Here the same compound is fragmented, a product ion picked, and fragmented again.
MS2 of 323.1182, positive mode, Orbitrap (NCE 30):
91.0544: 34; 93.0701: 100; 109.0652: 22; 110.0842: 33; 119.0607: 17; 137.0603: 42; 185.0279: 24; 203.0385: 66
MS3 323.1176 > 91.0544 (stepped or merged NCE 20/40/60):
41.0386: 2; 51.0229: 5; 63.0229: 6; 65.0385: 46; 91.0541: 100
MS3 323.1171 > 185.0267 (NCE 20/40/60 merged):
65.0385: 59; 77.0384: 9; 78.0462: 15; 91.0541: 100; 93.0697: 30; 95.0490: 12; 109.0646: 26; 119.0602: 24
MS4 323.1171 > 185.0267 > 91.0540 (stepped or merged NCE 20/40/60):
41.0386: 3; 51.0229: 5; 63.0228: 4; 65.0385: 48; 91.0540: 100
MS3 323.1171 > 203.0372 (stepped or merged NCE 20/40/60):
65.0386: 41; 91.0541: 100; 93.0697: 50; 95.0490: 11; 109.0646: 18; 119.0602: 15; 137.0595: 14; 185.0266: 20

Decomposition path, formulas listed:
C14H19N4O3S+ -(C7H12N4O3S)-> C7H7+
C14H19N4O3S+ -(C6H10N4)-> C8H9O3S+ -(CH2O3S)-> C7H7+
{"adduct": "[M+H]+", "formula": "C14H18N4O3S", "smiles": "COc1ccc(C)cc1S(=O)(=O)N1CCC(n2ccnn2)C1"}
